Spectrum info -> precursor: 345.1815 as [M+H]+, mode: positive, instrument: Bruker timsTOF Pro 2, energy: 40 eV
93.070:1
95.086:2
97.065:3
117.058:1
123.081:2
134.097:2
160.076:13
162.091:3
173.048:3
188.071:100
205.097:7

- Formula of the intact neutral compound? C19H24N2O4
- Which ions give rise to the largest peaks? 205.097 C11H13N2O2+, 188.071 C11H10NO2+, 160.076 C10H10NO+
- Putative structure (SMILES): CC1(C)C(=O)Nc2ccc(C(=O)NC3CCOC34CCOCC4)cc21
- Structure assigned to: N-{1,8-dioxaspiro[4.5]decan-4-yl}-3,3-dimethyl-2-oxo-2,3-dihydro-1H-indole-5-carboxamide
